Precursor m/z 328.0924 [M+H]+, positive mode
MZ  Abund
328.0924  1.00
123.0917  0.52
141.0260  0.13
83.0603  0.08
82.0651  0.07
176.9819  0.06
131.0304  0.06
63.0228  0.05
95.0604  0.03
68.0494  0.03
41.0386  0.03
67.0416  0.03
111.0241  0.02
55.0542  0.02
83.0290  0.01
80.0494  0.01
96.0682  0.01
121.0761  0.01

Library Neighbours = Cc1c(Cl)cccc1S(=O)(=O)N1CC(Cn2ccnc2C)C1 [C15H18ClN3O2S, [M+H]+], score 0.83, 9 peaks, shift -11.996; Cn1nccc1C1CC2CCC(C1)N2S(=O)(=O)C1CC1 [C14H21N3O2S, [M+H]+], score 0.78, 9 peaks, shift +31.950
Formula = C14H15F2N3O2S
Smiles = Cc1nccn1CC1CN(S(=O)(=O)c2cc(F)cc(F)c2)C1
Instrument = Orbitrap ID-X, MSn scans merged into one pseudo-MS2
Collision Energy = stepped or merged NCE 20/40/45/60
